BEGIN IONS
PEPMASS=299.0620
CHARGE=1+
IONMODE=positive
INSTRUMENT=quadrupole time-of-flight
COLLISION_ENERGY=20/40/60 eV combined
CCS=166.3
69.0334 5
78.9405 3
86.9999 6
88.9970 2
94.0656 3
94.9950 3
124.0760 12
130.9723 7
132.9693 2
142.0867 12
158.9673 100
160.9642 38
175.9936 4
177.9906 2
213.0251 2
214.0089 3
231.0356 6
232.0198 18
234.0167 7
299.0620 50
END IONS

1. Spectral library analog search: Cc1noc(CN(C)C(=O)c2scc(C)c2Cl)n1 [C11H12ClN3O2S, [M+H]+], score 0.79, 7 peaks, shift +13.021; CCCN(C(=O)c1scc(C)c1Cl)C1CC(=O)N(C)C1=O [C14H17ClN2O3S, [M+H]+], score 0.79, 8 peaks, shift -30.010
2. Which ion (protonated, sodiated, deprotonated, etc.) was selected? [M+H]+
3. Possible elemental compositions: C13H15ClN2O2S (+1.5 ppm), C9H14O11 (+3.7 ppm), C15H13ClF2O2 (-8.4 ppm); 64 CHNOPSFCl formulas within 10 ppm
4. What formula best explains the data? C13H15ClN2O2S
5. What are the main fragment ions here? 231.0356 C9H12ClN2OS+, 175.9936 C6H7ClNOS+, 158.9673 C6H4ClOS+, 130.9723 C5H4ClS+, 124.0760 C7H10NO+, 94.0656 C6H8N+, 69.0334 C4H5O+
6. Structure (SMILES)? Cc1csc(C(=O)N2CC(NC(=O)C3CC3)C2)c1Cl
